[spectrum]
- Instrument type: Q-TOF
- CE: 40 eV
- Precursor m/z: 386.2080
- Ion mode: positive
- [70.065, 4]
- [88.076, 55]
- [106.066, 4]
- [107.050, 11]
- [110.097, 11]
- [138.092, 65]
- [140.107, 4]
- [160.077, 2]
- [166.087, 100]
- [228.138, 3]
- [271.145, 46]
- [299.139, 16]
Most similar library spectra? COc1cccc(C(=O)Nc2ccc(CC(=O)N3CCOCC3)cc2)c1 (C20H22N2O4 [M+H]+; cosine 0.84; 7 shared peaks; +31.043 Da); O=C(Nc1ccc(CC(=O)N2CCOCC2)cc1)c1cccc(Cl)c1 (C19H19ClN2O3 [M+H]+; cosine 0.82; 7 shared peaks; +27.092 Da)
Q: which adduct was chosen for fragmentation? [M+H]+
Mass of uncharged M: 385.2002
Elemental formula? C21H27N3O4
Substructures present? amide, benzene ring, morpholine
Inferred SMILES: Cc1nc(CC(C)C)oc1C(=O)Nc1ccc(CC(=O)N2CCOCC2)cc1
